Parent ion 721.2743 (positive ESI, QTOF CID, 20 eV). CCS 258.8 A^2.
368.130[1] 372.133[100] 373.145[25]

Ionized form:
[2M+Na]+
Assigned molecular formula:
C20H19N3O3
Number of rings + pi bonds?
13
